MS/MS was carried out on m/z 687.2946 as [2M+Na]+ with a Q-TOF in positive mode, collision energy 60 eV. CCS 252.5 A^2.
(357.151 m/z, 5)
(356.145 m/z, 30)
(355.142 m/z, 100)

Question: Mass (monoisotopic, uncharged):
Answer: 332.1525
Question: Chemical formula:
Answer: C21H20N2O2
Question: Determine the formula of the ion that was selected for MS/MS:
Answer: C42H40N4NaO4+
Question: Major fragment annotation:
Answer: 355.142 C21H20N2NaO2+
